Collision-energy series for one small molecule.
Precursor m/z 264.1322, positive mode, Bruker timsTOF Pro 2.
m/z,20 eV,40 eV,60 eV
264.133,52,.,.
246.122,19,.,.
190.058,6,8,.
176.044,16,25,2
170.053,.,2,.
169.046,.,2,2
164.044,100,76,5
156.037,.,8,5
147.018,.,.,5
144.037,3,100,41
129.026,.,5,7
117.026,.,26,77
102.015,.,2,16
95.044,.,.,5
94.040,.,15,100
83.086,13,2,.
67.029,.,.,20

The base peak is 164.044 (C5H5F3N3+) when the collision energy is low and 94.040 (C4H4N3+) when it is high.
Question: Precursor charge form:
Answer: [M+H]+
Question: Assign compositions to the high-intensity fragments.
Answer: 246.122 C11H15F3N3+; 176.044 C6H5F3N3+; 164.044 C5H5F3N3+; 144.037 C5H4F2N3+; 94.040 C4H4N3+; 83.086 C6H11+
Question: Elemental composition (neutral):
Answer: C11H16F3N3O
Question: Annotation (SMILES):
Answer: CC(C)CC(CO)Nc1nccc(C(F)(F)F)n1
